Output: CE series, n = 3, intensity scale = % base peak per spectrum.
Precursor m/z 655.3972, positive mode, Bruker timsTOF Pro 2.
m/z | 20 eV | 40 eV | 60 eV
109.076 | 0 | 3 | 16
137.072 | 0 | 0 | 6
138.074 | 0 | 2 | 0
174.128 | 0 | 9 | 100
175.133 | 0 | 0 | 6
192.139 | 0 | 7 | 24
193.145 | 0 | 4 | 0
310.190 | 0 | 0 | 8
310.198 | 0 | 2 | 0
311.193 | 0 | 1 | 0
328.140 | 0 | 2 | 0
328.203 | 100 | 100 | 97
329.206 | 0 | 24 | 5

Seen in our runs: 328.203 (C19H26N3O2+) tops the low-energy scan, 174.128 (C12H16N+) tops the high-energy scan.
1. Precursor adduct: [2M+H]+
2. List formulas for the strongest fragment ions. 328.203 C19H26N3O2+; 192.139 C12H18NO+; 174.128 C12H16N+; 109.076 C6H9N2+
3. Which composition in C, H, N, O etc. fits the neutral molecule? C19H25N3O2
4. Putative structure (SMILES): Cc1n[nH]c(C)c1CC(=O)N1CCCC(CO)(c2ccccc2)C1
